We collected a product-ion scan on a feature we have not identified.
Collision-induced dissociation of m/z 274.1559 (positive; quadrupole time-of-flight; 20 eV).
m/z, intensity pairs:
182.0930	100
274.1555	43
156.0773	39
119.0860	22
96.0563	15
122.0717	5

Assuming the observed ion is [M+H]+, M is 274.1559 - 1.0073 = 273.1486 Da.
For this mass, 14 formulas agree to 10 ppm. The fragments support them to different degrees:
C12H20FN3O3 -0.9 ppm, 100%
C13H24NO3P -2.8 ppm, 100%
C15H19N3O2 +3.3 ppm, 100%
C10H20ClN7 +6.4 ppm, 100%
The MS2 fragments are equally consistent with C15H19N3O2 and with C10H20ClN7; C15H19N3O2 is the formula (+3.3 ppm, RDBE 8).
Main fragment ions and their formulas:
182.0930 C8H12N3O2+, loss of C7H8
156.0773 C6H10N3O2+, loss of C9H10
122.0717 C6H8N3+, loss of C9H12O2
119.0860 C9H11+, loss of C6H9N3O2
96.0563 C4H6N3+, loss of C11H14O2
Pieces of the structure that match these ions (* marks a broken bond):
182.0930 *C(C)Nc1ccn(CC(=O)OC)n1
156.0773 *Nc1ccn(CC(=O)OC)n1
122.0717 *Cn1ccc(NC(*)C)n1
119.0860 *C(C)c1ccccc1C
Compound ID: methyl 2-(3-{[1-(2-methylphenyl)ethyl]amino}-1H-pyrazol-1-yl)acetate; molecular formula C15H19N3O2; SMILES O=C(Cn1ccc(NC(C)c2ccccc2C)n1)OC
